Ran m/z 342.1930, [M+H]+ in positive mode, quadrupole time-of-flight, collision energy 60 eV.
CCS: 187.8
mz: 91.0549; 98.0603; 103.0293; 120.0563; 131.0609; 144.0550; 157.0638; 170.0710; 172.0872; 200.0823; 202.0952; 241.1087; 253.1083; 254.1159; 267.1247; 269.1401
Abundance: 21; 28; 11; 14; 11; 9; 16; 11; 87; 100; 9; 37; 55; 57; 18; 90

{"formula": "C18H23N5O2", "smiles": "CCc1cc(=O)[nH]c(-c2ccc(N3CCCC3C(=O)N(C)C)nc2)n1"}
